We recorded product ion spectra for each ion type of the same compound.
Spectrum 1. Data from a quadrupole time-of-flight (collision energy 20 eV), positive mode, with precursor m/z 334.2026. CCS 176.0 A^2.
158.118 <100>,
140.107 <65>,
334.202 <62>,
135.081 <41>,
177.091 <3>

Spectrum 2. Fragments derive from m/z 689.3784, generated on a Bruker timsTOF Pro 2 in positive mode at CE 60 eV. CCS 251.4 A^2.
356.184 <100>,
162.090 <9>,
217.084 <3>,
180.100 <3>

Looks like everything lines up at 333.1953 from 334.2026 as [M+H]+; 333.1946 from 689.3784 as [2M+Na]+ neutral.
1. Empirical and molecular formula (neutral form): C19H27NO4
2. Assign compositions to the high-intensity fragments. from the [M+H]+ precursor, 177.091 C11H13O2+, 158.118 C8H16NO2+, 140.107 C8H14NO+, 135.081 C9H11O+
3. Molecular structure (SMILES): COc1ccccc1C(C)CC(=O)N1CCCCC1CCC(=O)O
